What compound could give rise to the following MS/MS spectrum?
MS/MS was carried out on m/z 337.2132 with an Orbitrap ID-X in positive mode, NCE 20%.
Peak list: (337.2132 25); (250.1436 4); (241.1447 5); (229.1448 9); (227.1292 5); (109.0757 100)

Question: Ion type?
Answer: [M+H]+
Question: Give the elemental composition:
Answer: C19H24N6
Question: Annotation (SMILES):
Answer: C1CC(c2nncn2-c2ccccc2)CCN1Cc1cnn(C)c1C
